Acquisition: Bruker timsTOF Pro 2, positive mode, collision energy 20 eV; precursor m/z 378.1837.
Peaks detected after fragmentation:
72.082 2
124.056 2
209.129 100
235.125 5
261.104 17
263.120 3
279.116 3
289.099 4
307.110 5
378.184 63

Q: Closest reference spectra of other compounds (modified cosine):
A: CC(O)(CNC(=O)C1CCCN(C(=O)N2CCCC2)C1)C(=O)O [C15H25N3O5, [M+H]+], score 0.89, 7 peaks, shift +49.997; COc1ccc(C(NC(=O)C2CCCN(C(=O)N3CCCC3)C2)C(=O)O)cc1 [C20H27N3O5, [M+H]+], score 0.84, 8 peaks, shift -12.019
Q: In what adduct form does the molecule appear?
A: [M+H]+
Q: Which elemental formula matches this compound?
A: C19H24FN3O4
Q: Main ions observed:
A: 307.110 C15H16FN2O4+; 289.099 C15H14FN2O3+; 279.116 C14H16FN2O3+; 261.104 C14H14FN2O2+; 235.125 C13H16FN2O+
Q: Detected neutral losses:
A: C4H9N (pyrrolidine) to 307.110
Q: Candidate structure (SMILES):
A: O=C(NC(C(=O)O)c1ccccc1F)C1CCCN(C(=O)N2CCCC2)C1
